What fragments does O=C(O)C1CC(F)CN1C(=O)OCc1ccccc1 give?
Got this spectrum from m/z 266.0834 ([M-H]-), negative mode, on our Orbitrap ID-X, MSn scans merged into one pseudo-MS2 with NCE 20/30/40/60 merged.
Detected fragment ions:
66.0347:349[C4H4N-] 68.0504:108[C4H6N-] 77.0396:100[C6H5-] 107.0497:999[C7H7O-] 121.0288:45 134.0368:32[C8H6O2-] 135.0447:295[C8H7O2-] 138.0189:155[C6H4NO3-] 158.0250:172 202.0862:436[C12H12NO2-] 246.0759:116[C13H12NO4-] 266.0821:313[C13H13FNO4-]
